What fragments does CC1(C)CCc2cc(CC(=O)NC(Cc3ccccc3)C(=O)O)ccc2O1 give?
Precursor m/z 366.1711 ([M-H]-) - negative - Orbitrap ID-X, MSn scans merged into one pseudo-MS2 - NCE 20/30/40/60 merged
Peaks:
m/z 41.998 2, 72.009 29, 91.055 5, 103.055 20, 147.045 100, 164.071 93, 366.169 19.
